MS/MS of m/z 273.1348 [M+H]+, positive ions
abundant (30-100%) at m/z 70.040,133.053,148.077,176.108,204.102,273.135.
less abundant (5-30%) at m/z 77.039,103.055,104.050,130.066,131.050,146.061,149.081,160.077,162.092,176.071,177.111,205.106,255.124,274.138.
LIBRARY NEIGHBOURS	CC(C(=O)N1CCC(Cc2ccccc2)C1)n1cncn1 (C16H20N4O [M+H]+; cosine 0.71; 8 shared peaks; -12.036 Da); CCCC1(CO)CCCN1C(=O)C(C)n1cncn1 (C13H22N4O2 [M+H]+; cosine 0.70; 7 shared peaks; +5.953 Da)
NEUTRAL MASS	272.1273
FORMULA	C14H16N4O2
SMILES	CC(C(=O)N1CCCc2cccc(O)c21)n1cncn1
INSTRUMENT	Bruker timsTOF Pro 2
COLLISION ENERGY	20/40/60 eV combined
CCS	162.9
